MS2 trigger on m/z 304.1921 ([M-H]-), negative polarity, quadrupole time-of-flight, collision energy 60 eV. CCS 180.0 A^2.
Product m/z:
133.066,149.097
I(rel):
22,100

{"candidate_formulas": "C18H27NO3 (+0.9 ppm), C15H28FNO4 (-2.8 ppm), C12H28N5O2P (+4.3 ppm); 10 CHNOPSFCl formulas within 10 ppm", "formula": "C18H27NO3", "fragments": "149.097 C10H13O-, 133.066 C9H9O-", "smiles": "Cc1cc(OCCN2CCCC(C(=O)O)C2)ccc1C(C)C"}
